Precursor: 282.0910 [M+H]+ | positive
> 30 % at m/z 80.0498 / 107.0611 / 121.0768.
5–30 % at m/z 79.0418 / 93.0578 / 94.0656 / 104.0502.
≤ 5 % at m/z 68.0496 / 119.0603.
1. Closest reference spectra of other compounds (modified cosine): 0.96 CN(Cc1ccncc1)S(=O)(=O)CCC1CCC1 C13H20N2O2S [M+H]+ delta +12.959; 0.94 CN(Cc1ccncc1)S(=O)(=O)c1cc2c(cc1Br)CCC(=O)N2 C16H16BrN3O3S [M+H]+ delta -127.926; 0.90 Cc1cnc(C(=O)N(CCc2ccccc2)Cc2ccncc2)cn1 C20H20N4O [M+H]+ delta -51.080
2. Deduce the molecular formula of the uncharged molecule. C12H15N3O3S
3. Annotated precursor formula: C12H16N3O3S+
4. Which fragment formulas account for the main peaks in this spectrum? 121.0768 C7H9N2+; 107.0611 C6H7N2+; 104.0502 C7H6N+; 94.0656 C6H8N+; 93.0578 C6H7N+; 80.0498 C5H6N+; 79.0418 C5H5N+
5. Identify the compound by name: N,3,5-trimethyl-N-[(pyridin-4-yl)methyl]-1,2-oxazole-4-sulfonamide
6. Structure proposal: c1cnccc1CN(C)S(=O)(=O)c1c(C)noc1C
7. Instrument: Bruker timsTOF Pro 2
8. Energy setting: 40 eV
9. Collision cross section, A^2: 165.6
